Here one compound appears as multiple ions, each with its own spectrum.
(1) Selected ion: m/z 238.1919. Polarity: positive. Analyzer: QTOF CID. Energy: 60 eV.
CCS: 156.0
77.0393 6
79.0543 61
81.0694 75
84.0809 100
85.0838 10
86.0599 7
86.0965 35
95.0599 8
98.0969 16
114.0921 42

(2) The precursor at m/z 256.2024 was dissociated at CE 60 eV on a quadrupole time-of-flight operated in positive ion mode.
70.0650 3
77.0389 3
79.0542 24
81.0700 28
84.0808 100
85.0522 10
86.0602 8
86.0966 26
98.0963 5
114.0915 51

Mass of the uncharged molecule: 255.1952 from 238.1919 as [M+H-H2O]+; 255.1951 from 256.2024 as [M+H]+.
formula: C13H25N3O2
fragments: from the [M+H-H2O]+ precursor, 114.0921 C6H12NO+, 86.0965 C5H12N+, 84.0809 C5H10N+, 81.0694 C6H9+, 79.0543 C6H7+
smiles: CCN1CCOC(C(=O)NC2CCCCC2N)C1
